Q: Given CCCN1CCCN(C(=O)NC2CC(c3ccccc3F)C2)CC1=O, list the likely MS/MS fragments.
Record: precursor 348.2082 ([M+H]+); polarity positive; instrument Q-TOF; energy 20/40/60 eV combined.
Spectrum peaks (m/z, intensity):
30-100%	157.1342
5-30%	129.1392 86.0972 72.0816 109.0454
0-5%	219.0325 155.1184 149.0766
